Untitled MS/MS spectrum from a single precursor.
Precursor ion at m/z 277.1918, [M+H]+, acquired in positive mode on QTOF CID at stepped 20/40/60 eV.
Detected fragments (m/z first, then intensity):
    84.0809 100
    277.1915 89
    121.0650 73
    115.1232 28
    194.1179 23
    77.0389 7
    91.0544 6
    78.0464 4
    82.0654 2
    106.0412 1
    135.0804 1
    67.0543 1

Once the [M+H]+ adduct is accounted for, M = 277.1918 - 1.0073 = 276.1845 Da.
Searched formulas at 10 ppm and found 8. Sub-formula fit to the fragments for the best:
C9H24N8S +0.2 ppm, 55%
C16H24N2O2 +2.7 ppm, 100%
C11H25ClN6 +5.8 ppm, 53%
C9H21FN8O +8.3 ppm, 56%
Note: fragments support C16H24N2O2 best. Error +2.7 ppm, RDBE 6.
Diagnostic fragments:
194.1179 C11H16NO2+, loss of C5H9N
121.0650 C8H9O+, loss of C8H16N2O; methoxybenzyl
115.1232 C6H15N2+, loss of C10H10O2
91.0544 C7H7+, loss of C9H18N2O2; benzyl/tropylium
84.0809 C5H10N+, loss of C11H15NO2; tetrahydropyridinium (piperidine type)
78.0464 C6H6+, loss of C10H19N2O2
77.0389 C6H5+, loss of C10H20N2O2; phenyl
The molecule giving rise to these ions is O=C(CCc1ccc(OC)cc1)N(C)C1CCNCC1 (C16H24N2O2).
